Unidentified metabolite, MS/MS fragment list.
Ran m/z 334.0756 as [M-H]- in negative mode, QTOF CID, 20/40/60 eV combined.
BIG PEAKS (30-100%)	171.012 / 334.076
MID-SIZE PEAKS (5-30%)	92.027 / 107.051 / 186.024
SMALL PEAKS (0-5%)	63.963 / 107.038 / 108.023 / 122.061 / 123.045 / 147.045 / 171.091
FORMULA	C16H17NO5S
SMILES	COc1cccc(S(=O)(=O)NC(Cc2ccccc2)C(=O)O)c1
NAME	2-(3-methoxybenzenesulfonamido)-3-phenylpropanoic acid
